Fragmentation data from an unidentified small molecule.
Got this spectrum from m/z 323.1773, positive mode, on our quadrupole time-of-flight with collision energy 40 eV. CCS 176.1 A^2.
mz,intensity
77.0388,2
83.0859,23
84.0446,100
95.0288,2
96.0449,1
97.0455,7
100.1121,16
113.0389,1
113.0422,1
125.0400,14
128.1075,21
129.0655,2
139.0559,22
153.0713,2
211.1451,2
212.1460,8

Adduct [M+H]+ -> M = 323.1773 - 1.0073 = 322.1700 Da
My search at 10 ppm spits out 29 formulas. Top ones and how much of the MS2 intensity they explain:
C10H23FN8OS +0.2 ppm, 99%
C17H23FN2O3 +2.3 ppm, 100%
C11H24FN6O2P +5.5 ppm, 100%
C10H20F2N8O2 +7.1 ppm, 99%
C12H21F3N6O -8.9 ppm, 99%
Fragment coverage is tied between C17H23FN2O3 and C11H24FN6O2P; the assignment is C17H23FN2O3 (+2.3 ppm, RDBE 7).
Fragments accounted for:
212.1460 C12H19FNO+, loss of C5H5NO2
139.0559 C8H8FO+, loss of C9H16N2O2
128.1075 C7H14NO+, loss of C10H10FNO2
125.0400 C7H6FO+, loss of C10H18N2O2
100.1121 C6H14N+, loss of C11H10FNO3
84.0446 C4H6NO+, loss of C13H18FNO2
83.0859 C6H11+, loss of C11H13FN2O3
Proposed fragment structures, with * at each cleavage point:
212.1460 *NC(COc1ccccc1F)C(C)(C)C
139.0559 *C(*)COc1ccccc1F
128.1075 *CC(NC(*)=O)C(C)(C)C
125.0400 *COc1ccccc1F
The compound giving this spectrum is N-[1-(2-fluorophenoxy)-3,3-dimethylbutan-2-yl]-5-oxopyrrolidine-2-carboxamide, C17H23FN2O3, SMILES CC(C)(C)C(COc1ccccc1F)NC(=O)C1CCC(=O)N1.
Stereochemistry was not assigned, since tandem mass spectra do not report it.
